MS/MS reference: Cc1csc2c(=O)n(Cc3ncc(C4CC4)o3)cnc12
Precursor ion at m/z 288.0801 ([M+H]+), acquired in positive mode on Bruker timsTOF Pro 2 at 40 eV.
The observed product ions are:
strong (>30%): 122.061 [C7H8NO+] 67.055
medium (5-30%): 65.039 94.066 [C6H8N+]
weak (<5%): 82.042 69.034 167.028 [C7H7N2OS+]
